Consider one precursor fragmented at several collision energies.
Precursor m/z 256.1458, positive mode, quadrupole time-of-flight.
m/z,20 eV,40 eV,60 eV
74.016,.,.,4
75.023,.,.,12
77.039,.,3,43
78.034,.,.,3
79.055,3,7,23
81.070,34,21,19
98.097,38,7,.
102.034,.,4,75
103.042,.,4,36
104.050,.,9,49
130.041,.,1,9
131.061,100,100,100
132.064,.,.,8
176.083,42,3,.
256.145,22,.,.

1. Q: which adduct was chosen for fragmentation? [M+H-H2O]+
2. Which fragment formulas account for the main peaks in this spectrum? 176.083 C9H10N3O+, 131.061 C8H7N2+, 104.050 C7H6N+, 103.042 C7H5N+, 102.034 C7H4N+, 98.097 C6H12N+, 81.070 C6H9+, 79.055 C6H7+
3. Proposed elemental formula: C15H19N3O2
4. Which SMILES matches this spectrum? N#Cc1ccc(NCC(=O)NCC2(O)CCCC2)cc1
